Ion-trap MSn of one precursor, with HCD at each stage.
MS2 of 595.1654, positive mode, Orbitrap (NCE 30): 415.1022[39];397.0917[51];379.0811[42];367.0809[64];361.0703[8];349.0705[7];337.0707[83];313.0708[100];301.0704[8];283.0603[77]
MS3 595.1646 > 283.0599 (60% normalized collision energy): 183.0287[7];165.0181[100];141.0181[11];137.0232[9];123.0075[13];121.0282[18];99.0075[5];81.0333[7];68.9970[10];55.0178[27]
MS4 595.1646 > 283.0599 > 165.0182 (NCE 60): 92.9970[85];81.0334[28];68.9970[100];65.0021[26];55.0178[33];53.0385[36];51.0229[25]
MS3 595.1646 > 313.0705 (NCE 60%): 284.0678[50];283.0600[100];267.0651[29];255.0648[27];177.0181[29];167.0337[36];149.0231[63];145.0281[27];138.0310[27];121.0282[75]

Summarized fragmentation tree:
C27H31O15+ -(C11H20O10)-> C16H11O5+
C27H31O15+ -(C10H18O9)-> C17H13O6+
Adduct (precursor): [M+H]+. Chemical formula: C27H30O15. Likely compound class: Phenylpropanoids and polyketides / Flavonoids. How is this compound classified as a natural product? Shikimates and Phenylpropanoids / Flavonoids / Flavones. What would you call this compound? Saponarin. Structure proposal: O=c1cc(-c2ccc(O)cc2)oc2cc(OC3OC(CO)C(O)C(O)C3O)c(C3OC(CO)C(O)C(O)C3O)c(O)c12. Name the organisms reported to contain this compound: Plagiomnium cuspidatum, Hordeum vulgare, Bryonia dioica, Bryonia alba.
